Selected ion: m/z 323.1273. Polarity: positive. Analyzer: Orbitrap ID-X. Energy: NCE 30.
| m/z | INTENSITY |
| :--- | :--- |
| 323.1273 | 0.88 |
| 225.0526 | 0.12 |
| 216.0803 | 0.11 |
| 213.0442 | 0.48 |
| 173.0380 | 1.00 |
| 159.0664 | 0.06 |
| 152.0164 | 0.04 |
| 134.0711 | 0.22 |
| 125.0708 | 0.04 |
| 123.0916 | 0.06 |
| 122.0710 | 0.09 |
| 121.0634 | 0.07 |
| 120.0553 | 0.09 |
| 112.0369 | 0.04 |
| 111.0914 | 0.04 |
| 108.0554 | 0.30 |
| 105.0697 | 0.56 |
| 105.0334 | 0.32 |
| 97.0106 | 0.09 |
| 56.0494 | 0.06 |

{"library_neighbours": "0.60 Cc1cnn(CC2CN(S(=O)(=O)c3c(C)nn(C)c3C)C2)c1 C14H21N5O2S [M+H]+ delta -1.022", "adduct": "[M+H]+", "formula": "C13H18N6O2S", "fragments": "216.0803 C8H14N3O2S+, 213.0442 C7H9N4O2S+, 173.0380 C6H9N2O2S+, 134.0711 C7H8N3+, 122.0710 C6H8N3+, 121.0634 C6H7N3+, 120.0553 C6H6N3+, 108.0554 C5H6N3+", "smiles": "Cc1nn(C)c(C)c1S(=O)(=O)NC1CN(c2cnccn2)C1"}
